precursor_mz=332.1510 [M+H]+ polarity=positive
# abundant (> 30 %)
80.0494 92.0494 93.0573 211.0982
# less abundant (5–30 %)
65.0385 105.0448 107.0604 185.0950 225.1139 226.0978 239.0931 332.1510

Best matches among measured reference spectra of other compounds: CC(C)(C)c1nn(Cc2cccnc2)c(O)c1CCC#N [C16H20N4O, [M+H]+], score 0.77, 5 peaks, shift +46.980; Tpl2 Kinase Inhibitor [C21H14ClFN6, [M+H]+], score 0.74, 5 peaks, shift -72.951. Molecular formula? C19H17N5O. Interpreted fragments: 93.0573 C6H7N+, 92.0494 C6H6N+, 80.0494 C5H6N+. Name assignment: 4-METHYL-2-(PYRIDIN-3-YL)-8-[(PYRIDIN-4-YL)METHYL]-5H,6H,7H,8H-PYRIDO[2,3-D]PYRIMIDIN-7-ONE. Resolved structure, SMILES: Cc1nc(-c2cccnc2)nc2c1CCC(=O)N2Cc1ccncc1. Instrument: Orbitrap ID-X. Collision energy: NCE 60.
